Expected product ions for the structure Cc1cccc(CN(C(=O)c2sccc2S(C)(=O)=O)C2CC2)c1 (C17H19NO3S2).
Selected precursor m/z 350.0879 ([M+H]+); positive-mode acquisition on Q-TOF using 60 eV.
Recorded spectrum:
105.0703 [100] [C8H9+] 77.0390 [24] [C6H5+] 79.0546 [23] [C6H7+] 103.0546 [19] [C8H7+] 126.9850 [3]
Collision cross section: 176.8
